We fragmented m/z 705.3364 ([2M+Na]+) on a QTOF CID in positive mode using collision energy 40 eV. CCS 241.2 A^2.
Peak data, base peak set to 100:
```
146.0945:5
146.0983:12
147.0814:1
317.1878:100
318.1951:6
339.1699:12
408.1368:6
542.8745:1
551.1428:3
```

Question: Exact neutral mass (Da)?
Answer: 341.1739
Question: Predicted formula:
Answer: C19H23N3O3
Question: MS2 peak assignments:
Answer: 146.0983 C10H12N+, 146.0945 C8H13NNa+
Question: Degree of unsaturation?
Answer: 10
Question: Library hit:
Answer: N-methyl-6-oxo-N-{[4-(prop-2-en-1-yloxy)phenyl]methyl}-1-propyl-1,6-dihydropyridazine-3-carboxamide
Question: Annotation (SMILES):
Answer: C=CCOc1ccc(CN(C)C(=O)c2ccc(=O)n(CCC)n2)cc1
